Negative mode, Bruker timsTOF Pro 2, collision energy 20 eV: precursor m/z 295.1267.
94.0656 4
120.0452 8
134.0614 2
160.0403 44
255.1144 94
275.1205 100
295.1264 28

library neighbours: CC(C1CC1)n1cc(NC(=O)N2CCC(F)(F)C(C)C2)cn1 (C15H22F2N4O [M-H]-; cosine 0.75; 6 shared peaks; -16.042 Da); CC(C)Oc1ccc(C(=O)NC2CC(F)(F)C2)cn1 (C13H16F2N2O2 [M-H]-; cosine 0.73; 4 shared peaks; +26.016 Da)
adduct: [M-H]-
neutral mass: 296.1336
formula: C15H18F2N2O2
precursor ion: C15H17F2N2O2-
groups: amide; benzene ring; piperidine
smiles: C1CN(C(=O)CNC(=O)c2ccccc2)CC(C)C1(F)F
